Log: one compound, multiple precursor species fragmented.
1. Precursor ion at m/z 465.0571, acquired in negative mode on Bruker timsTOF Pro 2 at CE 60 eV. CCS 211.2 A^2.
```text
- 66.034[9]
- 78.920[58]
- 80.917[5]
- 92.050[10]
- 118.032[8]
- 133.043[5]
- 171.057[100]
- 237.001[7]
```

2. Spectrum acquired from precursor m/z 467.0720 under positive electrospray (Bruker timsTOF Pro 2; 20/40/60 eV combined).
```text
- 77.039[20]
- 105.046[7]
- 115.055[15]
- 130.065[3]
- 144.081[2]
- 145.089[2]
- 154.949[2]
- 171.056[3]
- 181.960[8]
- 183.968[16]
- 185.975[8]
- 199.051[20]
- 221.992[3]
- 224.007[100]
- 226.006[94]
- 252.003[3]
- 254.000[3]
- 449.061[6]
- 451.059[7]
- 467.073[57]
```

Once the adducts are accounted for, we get 466.0644 from 465.0571 as [M-H]-; 466.0647 from 467.0720 as [M+H]+.
Which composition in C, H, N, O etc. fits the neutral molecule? C22H19BrN4O3. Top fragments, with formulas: from the [M+H]+ precursor, 224.007 C10H11BrN+, 199.051 C11H7N2O2+, 181.960 C7H5BrN+, 115.055 C9H7+, 77.039 C6H5+. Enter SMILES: O=C(NC1CCCN(c2ccc(Br)cc2)C1=O)c1ccc(=O)n(-c2ccccc2)n1.
